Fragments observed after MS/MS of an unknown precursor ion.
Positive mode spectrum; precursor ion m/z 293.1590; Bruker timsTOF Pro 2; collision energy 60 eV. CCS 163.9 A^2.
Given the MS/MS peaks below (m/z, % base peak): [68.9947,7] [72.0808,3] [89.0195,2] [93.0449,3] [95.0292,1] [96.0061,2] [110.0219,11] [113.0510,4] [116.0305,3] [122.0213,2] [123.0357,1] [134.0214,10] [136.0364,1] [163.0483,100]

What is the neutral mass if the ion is [M+H]+? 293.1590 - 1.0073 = 292.1517 Da.
Considering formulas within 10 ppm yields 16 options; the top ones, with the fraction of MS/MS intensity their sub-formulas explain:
C12H19F3N4O +2.1 ppm, 99%
C10H16N10O +3.0 ppm, 89%
C14H20N4O3 -6.2 ppm, 87%
The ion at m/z 68.9947 discriminates the candidates: C12H19F3N4O gives CF3+, while C10H16N10O offers no subformula.
The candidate C12H19F3N4O wins on explained fragment intensity; error +2.1 ppm, RDBE 4.
With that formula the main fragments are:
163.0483 C6H6F3N2+, loss of C6H14N2O
134.0214 C5H3F3N+, loss of C7H17N3O
113.0510 C5H6FN2+, loss of C7H14F2N2O
72.0808 C4H10N+, loss of C8H10F3N3O
68.9947 CF3+, loss of C11H20N4O
Annotated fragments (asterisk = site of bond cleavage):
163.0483 *Cc1cn(C)nc1C(F)(F)F
72.0808 *C(N)CCC
68.9947 *C(F)(F)F
The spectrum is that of 2-amino-N-methyl-N-{[1-methyl-3-(trifluoromethyl)-1H-pyrazol-4-yl]methyl}pentanamide, C12H19F3N4O, SMILES CCCC(N)C(=O)N(C)Cc1cn(C)nc1C(F)(F)F.
Caveat: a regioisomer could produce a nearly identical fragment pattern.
